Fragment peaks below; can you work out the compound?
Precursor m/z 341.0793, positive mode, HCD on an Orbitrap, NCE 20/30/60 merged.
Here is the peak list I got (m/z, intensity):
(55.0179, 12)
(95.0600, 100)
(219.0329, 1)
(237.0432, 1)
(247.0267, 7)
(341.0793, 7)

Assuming [M+H]+, what neutral mass results? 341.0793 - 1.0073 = 340.0720 Da.
Accurate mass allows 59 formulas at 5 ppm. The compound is C17H13ClN4O2 (-2.0 ppm, 13 rings plus double bonds).
Working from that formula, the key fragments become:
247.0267 C12H8ClN2O2+, loss of C5H6N2
95.0600 C5H7N2+, loss of C12H7ClN2O2
Observed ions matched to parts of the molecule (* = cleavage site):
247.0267 *C(=O)Cn1cnc(-c2ccc(Cl)cc2)cc1=O
95.0600 *Nc1ccncc1
We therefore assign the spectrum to O=C(Cn1cnc(-c2ccc(Cl)cc2)cc1=O)Nc1ccncc1, a compound of formula C17H13ClN4O2.
